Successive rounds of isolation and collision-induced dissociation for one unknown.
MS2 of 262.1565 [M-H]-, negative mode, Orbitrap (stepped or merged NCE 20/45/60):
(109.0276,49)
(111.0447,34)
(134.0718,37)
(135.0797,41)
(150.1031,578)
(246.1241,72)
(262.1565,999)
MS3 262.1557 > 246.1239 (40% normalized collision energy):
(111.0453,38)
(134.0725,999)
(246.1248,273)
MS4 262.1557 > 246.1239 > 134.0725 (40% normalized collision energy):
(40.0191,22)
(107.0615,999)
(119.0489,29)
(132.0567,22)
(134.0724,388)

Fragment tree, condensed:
C14H20N3O2- -(CH4)-> C13H16N3O2- -(C6H8O2)-> C7H8N3-
Composition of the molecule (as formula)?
C14H21N3O2
Structure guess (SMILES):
CC(C)(C)c1ncc(NC(=O)C2CCOCC2)cn1
